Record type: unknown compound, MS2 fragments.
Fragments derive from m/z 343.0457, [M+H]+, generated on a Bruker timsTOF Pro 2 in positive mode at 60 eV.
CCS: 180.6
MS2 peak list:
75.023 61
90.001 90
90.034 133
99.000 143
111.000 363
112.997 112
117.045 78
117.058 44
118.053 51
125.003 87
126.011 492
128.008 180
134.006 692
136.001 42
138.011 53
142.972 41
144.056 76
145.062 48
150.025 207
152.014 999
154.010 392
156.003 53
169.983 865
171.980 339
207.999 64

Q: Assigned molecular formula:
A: C13H15ClN4OS2
Q: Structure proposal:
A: CC(C)NC(=O)CSc1nnc(Nc2ccccc2Cl)s1
